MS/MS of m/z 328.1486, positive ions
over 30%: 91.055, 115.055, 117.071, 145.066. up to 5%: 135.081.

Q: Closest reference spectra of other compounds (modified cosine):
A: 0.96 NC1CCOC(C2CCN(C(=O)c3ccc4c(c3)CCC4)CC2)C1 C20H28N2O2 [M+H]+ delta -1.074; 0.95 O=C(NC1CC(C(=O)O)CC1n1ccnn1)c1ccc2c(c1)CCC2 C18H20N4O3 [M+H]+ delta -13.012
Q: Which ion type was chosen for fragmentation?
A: [M+H]+
Q: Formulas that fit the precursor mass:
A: C18H21N3OS (+2.4 ppm), C12H21ClF3N5 (-7.4 ppm), C7H18F5N7O2 (-8.8 ppm), C9H20F2N7O2P (+8.9 ppm); 41 CHNOPSFCl formulas within 10 ppm
Q: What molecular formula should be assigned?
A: C18H21N3OS
Q: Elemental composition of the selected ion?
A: C18H22N3OS+
Q: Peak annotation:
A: 145.066 C10H9O+, 117.071 C9H9+, 115.055 C9H7+, 91.055 C7H7+
Q: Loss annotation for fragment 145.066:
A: C8H13N3S
Q: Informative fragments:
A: 91.055 = benzyl/tropylium
Q: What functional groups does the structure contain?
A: amide; secondary amine; benzene ring; piperidine; thiazole
Q: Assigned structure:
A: O=C(Nc1nc(C2CCNCC2)cs1)c1ccc2c(c1)CCC2
Q: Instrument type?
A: Bruker timsTOF Pro 2
Q: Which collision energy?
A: 60 eV
Q: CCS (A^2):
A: 185.7
